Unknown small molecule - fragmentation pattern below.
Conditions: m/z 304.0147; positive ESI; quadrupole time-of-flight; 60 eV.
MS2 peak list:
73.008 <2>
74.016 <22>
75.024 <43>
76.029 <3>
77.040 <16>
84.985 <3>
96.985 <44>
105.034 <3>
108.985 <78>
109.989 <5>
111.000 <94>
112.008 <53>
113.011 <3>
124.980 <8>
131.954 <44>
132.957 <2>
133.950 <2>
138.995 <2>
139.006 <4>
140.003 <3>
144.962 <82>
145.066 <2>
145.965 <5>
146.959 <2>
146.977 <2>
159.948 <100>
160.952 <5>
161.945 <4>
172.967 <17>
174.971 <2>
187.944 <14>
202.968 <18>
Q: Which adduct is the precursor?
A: [M+H]+
Q: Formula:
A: C12H11Cl2NO4
Q: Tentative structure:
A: COc1c(Cl)cc(C(=O)NC2(C(=O)O)CC2)cc1Cl
Q: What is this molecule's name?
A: 1-(3,5-dichloro-4-methoxybenzamido)cyclopropane-1-carboxylic acid
